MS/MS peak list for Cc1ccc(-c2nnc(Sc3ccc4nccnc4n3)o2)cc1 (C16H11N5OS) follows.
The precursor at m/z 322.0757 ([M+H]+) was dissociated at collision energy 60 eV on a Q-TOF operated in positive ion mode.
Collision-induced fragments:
117.058		100
116.050		42
90.047		39
91.055		33
135.002		21
89.039		16
131.062		7
162.013		6
